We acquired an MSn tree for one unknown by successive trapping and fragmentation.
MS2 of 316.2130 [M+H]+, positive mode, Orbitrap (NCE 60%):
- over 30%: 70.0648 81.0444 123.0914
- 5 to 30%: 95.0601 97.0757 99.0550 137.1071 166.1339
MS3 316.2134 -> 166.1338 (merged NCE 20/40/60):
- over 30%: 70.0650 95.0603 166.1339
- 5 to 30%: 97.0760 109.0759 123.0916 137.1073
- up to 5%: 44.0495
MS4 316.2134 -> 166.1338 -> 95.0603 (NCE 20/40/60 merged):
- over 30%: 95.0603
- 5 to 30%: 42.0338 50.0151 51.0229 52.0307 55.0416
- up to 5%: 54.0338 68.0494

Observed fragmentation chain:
C17H26N5O+ -(C8H10N2O)-> C9H16N3+ -(C4H9N)-> C5H7N2+
formula: C17H25N5O
smiles: CC(C)n1ccc(CC(=O)N2CCCC(c3ccnn3C)C2)n1
